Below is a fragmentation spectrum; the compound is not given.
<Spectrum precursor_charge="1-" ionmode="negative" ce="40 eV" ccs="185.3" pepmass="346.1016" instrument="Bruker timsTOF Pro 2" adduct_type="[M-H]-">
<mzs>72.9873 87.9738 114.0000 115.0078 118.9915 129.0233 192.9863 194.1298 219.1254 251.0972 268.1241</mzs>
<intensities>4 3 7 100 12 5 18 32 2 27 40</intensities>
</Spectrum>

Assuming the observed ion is [M-H]-, M is 346.1016 + 1.0073 = 347.1089 Da.
At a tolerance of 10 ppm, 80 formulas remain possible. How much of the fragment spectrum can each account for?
C12H21N5O3S2 +0.8 ppm, 100%
C9H19F2N5O5S +4.0 ppm, 100%
C17H18FN3O2S -4.3 ppm, 100%
C8H20F2N7O2PS -4.6 ppm, 100%
Tie-break: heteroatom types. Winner C12H21N5O3S2 (+0.8 ppm, RDBE 5); runner-up C9H19F2N5O5S needs more element kinds.
Fragment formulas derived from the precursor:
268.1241 C11H18N5OS-, loss of CH2O2S
251.0972 C11H15N4OS-, loss of CH5NO2S
192.9863 C3H5N4O2S2-, loss of C9H15NO
129.0233 C3H5N4S-, loss of C9H15NO3S
115.0078 C2H3N4S-, loss of C10H17NO3S
Parts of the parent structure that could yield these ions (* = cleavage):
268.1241 *Nc1nnc(NC(=O)C2CCCCCCC2N)s1
251.0972 *c1nnc(NC(=O)C2CCCCCCC2N)s1
192.9863 *Nc1nnc(NS(C)(=O)=O)s1
115.0078 *Nc1nnc(N*)s1
Hence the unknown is CS(=O)(=O)Nc1nnc(NC(=O)C2CCCCCCC2N)s1, corresponding to C12H21N5O3S2.
